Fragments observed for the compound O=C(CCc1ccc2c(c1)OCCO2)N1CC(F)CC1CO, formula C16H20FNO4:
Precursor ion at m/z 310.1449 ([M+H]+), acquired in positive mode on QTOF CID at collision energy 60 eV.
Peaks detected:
77.040 | 0.27
82.066 | 0.23
91.055 | 0.12
93.071 | 0.07
102.072 | 0.30
103.055 | 0.05
105.034 | 0.14
120.082 | 0.06
121.065 | 0.17
123.045 | 0.42
131.050 | 0.08
149.060 | 1.00
CCS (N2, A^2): 163.0
